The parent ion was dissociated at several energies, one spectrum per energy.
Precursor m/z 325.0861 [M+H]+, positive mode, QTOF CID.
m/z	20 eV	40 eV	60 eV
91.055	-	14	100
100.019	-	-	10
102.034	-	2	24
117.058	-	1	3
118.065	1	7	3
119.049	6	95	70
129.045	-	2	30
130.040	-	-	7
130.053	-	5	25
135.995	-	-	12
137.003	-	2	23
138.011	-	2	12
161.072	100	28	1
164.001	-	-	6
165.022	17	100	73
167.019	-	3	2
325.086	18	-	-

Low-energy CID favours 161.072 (C9H9N2O+), whereas high-energy CID favours 91.055 (C7H7+).
FORMULA: C17H13ClN4O
SMILES: Cc1ccccc1-c1nnc(CNc2ccc(Cl)c(C#N)c2)o1
